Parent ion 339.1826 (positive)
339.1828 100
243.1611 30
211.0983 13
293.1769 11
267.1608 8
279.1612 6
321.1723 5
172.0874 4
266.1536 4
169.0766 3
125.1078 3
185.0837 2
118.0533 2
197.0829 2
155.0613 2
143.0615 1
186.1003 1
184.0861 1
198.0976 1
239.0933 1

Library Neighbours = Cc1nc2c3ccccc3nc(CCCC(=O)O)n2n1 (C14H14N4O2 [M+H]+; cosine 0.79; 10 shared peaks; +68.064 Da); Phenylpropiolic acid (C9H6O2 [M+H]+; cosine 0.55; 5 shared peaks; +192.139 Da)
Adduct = [M+H]+
Candidate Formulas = C11H24ClFN8O (+2.2 ppm), C19H22N4O2 (+3.1 ppm), C9H20F2N10O2 (+4.3 ppm), C14H22F4N4O (+6.9 ppm), C16H32ClO3P (-7.2 ppm); 36 CHNOPSFCl formulas within 10 ppm
Formula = C19H22N4O2
Neutral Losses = H2O (water) to 321.1723; CH2O2 (formic acid (or H2O + CO)) to 293.1769; C2H4O2 (acetic acid) to 279.1612
Name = 4-{2-cyclohexyl-[1,2,4]triazolo[1,5-c]quinazolin-5-yl}butanoic acid
Smiles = O=C(O)CCCc1nc2ccccc2c2nc(C3CCCCC3)nn12
Instrument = Bruker timsTOF Pro 2
Collision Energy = 20/40/60 eV combined
Ccs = 182.5
